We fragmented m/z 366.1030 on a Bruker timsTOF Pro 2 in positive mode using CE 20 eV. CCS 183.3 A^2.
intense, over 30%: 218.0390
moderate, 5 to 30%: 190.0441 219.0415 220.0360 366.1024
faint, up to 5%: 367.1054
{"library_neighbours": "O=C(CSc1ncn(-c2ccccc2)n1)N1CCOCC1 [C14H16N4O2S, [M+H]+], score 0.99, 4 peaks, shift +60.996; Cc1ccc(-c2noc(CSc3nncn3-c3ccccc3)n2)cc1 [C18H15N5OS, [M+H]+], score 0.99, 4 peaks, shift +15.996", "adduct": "[M+H]+", "formula": "C18H15N5O2S", "fragments": "190.0441 C9H8N3S+", "smiles": "COc1ccccc1-c1noc(CSc2nncn2-c2ccccc2)n1"}
